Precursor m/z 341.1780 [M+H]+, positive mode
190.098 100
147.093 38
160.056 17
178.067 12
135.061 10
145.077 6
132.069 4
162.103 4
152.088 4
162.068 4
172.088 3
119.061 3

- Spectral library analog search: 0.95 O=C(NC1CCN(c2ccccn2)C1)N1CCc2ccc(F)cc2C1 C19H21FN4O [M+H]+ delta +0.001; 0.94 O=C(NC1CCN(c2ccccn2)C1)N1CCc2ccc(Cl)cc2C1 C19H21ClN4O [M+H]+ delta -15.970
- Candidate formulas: C13H29ClN4O2S (+2.2 ppm), C19H21FN4O (+2.3 ppm), C16H31ClFO2P (-7.9 ppm); 42 CHNOPSFCl formulas within 10 ppm
- Which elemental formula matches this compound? C19H21FN4O
- Formula, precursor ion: C19H22FN4O+
- Lost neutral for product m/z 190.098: C9H10FN
- Which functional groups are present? urea; benzene ring; pyridine; pyrrolidine; aryl fluoride
- Which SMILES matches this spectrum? O=C(NC1CCN(c2ccccn2)C1)N1CCc2cc(F)ccc2C1
- MS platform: Bruker timsTOF Pro 2
- Which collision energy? 40 eV
- CCS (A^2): 181.7
